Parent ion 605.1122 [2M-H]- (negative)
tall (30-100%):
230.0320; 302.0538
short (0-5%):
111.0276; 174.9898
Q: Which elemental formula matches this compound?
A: C12H17NO4S2
Q: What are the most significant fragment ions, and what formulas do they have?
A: 302.0538 C12H16NO4S2-, 230.0320 C9H12NO2S2-, 174.9898 C6H7O2S2-
Q: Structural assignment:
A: Cc1cc(C)c(S(=O)(=O)N(CCC(=O)O)C2CC2)s1
Q: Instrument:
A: Bruker timsTOF Pro 2
Q: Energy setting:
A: stepped 20/40/60 eV
Q: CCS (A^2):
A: 222.9
